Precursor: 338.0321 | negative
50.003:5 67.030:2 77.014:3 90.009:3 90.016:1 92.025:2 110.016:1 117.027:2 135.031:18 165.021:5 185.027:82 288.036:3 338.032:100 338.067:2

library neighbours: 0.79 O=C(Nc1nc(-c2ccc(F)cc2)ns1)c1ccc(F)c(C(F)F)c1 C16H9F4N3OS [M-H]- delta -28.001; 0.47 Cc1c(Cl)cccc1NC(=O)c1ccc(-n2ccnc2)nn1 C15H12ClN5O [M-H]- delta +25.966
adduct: [M-H]-
neutral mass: 339.0402
formula: C13H8F3N5OS
smiles: O=C(Nc1nc(-c2ccc(F)cc2)ns1)c1ccn(C(F)F)n1
instrument: Orbitrap ID-X
collision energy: merged NCE 20/45/60
